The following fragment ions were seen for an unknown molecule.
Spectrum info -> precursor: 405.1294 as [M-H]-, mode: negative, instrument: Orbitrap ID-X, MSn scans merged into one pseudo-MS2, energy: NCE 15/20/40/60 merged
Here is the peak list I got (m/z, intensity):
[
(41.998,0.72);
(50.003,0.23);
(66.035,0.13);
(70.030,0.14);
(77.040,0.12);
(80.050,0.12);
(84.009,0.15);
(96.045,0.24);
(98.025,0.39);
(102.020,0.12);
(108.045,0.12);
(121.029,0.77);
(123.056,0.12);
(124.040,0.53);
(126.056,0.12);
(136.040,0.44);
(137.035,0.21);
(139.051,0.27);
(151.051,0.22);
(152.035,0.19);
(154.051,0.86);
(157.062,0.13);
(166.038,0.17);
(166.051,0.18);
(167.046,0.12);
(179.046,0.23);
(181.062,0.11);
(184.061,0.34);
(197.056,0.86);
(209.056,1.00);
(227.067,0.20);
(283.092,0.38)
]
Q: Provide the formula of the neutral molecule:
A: C19H22N2O8
Q: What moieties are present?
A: ester, lactam, alcohol, benzene ring, piperazine
Q: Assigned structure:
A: C=C1CCOC2(C(O)C(C)(O)COC(=O)c3ccccc3)NC(=O)C1(O)NC2=O
Q: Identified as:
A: Bicyclomycin benzoate
